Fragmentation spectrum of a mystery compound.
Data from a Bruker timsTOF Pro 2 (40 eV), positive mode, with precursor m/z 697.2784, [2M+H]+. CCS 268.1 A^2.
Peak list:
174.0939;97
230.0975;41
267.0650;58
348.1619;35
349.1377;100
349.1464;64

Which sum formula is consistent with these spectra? C17H21ClN4O2. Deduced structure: Cc1[nH]ncc1CNC(=O)c1cnc(OC2CCCCC2)c(Cl)c1.
